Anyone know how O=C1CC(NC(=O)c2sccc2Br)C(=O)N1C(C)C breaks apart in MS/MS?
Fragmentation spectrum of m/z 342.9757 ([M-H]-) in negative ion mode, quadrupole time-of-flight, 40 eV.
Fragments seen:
strong (>30%): 78.919 [Br-] 160.907 [C4H2BrS-]
medium (5-30%): 111.056 [C5H7N2O-] 181.062 [C8H9N2O3-]
Collision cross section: 168.9
